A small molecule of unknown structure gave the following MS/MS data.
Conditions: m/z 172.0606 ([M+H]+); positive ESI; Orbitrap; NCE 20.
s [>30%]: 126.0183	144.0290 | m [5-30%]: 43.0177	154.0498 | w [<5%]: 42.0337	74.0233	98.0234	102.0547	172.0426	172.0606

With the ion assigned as [M+H]+, the free molecule has mass 172.0606 - 1.0073 = 171.0533.
Note: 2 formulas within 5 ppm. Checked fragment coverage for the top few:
C7H9NO4 +1.0 ppm, 100%
C5H11F2NOS +2.2 ppm, 96%
Fragment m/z 98.0234 (C4H4NO2+) is derivable from C7H9NO4 only; C5H11F2NOS lacks the atoms for it.
Scoring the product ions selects C7H9NO4 (mass error +1.0 ppm, RDBE 4).
Assign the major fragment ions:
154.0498 C7H8NO3+, loss of water (H2O)
144.0290 C5H6NO4+, loss of ethylene (C2H4)
126.0183 C5H4NO3+, loss of ethanol (C2H6O)
43.0177 C2H3O+, loss of C5H7NO3
Substructure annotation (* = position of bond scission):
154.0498 *C(=O)c1nc(C)oc1OCC
144.0290 *Oc1oc(C)nc1C(=O)O
126.0183 *c1oc(C)nc1C(=O)O
Compound: CCOc1oc(C)nc1C(=O)O; Formula: C7H9NO4
